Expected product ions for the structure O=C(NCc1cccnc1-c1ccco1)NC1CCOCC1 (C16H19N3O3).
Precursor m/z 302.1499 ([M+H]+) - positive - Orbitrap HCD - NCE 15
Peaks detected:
158.0599 39
201.0657 245
302.1497 999
